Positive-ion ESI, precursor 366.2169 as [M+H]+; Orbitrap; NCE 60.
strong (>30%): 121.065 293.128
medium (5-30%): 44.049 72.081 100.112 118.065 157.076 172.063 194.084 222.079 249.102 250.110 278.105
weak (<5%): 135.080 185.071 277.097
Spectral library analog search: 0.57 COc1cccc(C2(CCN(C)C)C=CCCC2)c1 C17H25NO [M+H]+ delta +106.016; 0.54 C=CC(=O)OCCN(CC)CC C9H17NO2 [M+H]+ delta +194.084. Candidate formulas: C22H27N3O2 (-1.9 ppm), C15H27N9S (-3.8 ppm), C20H26F3N3 (+4.8 ppm); 18 CHNOPSFCl formulas within 5 ppm. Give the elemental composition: C22H27N3O2. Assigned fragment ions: 293.128 C18H17N2O2+; 121.065 C8H9O+; 100.112 C6H14N+. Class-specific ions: 121.065 = methoxybenzyl. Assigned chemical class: Benzodiazines. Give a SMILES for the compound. CCN(CC)CCn1c(=O)c(Cc2ccc(OC)cc2)nc2ccccc21. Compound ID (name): Caroverine.
